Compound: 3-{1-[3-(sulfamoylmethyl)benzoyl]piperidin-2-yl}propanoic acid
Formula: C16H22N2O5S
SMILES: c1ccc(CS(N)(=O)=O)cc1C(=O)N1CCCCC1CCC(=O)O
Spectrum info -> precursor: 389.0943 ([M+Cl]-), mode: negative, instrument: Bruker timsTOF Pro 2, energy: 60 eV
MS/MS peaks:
105.034 999
254.118 241
78.974 216
244.135 216
138.092 89
166.087 76
242.120 75
214.089 66
133.029 46
79.982 45
184.040 42
79.956 32
256.135 31
216.103 30
212.108 29
199.067 28
226.121 26
245.131 23
198.092 23
198.057 22
